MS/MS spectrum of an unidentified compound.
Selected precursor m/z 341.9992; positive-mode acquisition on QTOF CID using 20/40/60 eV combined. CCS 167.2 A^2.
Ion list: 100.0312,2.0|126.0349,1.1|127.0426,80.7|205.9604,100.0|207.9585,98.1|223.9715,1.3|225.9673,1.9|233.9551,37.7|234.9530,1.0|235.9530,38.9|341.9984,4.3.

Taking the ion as [M+H]+, the neutral mass is 341.9992 - 1.0073 = 340.9919 Da.
Elemental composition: C14H8BrN5O, +2.1 ppm, RDBE 13.
With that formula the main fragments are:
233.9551 C10H5BrNO+, loss of C4H4N4
205.9604 C9H5BrN+, loss of C5H4N4O
127.0426 C9H5N+, loss of C5H4BrN4O
Fragment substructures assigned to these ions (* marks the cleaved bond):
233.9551 *C(=O)c1nc2ccccc2cc1Br
205.9604 *c1nc2ccccc2cc1Br
127.0426 *c1cc2ccccc2nc1*
Formula C14H8BrN5O - structure c1(NC(=O)c2nc3ccccc3cc2Br)[nH]ncc1C#N.
